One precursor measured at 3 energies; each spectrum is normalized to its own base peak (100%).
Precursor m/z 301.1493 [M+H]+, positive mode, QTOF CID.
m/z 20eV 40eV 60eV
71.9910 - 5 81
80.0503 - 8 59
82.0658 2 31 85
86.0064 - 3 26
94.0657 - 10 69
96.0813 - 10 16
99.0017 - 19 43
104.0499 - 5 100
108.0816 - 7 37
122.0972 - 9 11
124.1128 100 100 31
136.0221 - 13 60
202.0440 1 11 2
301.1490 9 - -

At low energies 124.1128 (C8H14N+) dominates the spectrum; 104.0499 (C7H6N+) does so at high energies.
Main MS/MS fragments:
202.0440 C10H8N3S+; 124.1128 C8H14N+; 122.0972 C8H12N+; 108.0816 C7H10N+; 104.0499 C7H6N+; 96.0813 C6H10N+; 94.0657 C6H8N+; 82.0658 C5H8N+
What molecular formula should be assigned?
C16H20N4S
Elucidated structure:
c1ccc(-c2nsc(NC3CC(C)N(C4CC4)C3)n2)cc1
What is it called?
N-(1-cyclopropyl-5-methylpyrrolidin-3-yl)-3-phenyl-1,2,4-thiadiazol-5-amine
